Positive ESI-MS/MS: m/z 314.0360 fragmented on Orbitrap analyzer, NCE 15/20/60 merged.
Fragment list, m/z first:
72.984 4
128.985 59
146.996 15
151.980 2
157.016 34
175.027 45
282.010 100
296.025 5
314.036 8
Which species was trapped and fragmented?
[M+H]+
Ion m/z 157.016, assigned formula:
C6H6ClN2O+
Molecular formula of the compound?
C12H12ClN3O3S
Give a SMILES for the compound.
CCn1cc(Cl)c(C(=O)Nc2ccsc2C(=O)OC)n1
